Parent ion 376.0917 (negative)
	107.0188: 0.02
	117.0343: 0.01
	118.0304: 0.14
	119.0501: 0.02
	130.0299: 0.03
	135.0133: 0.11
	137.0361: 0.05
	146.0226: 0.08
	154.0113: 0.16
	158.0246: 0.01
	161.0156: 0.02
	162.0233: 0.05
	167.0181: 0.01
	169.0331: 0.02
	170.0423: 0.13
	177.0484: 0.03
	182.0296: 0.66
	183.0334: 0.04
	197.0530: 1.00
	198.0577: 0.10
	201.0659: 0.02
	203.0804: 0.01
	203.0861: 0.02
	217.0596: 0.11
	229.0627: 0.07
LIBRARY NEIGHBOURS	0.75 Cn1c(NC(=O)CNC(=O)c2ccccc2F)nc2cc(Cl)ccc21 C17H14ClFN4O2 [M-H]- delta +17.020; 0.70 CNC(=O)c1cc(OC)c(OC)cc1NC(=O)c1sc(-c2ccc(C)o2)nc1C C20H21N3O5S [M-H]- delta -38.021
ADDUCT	[M-H]-
CANDIDATE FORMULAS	C18H14F3N3O3 (+0.7 ppm), C13H29ClNO3PS2 (-6.7 ppm), C26H13F2N (-7.0 ppm), C14H18F3N5S2 (+9.0 ppm), C9H18ClF2N7O5 (-9.6 ppm); 127 CHNOPSFCl formulas within 10 ppm
FORMULA	C18H14F3N3O3
FRAGMENTS	197.0530 C9H7F2N2O-; 182.0296 C8H4F2N2O-; 154.0113 C7H2F2NO-
GROUPS	amide, benzene ring, aryl fluoride
SMILES	CN(CC(=O)Nc1ccc(F)c(F)c1F)C(=O)Cc1noc2ccccc12
INSTRUMENT	Bruker timsTOF Pro 2
COLLISION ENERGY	40 eV
CCS	182.4
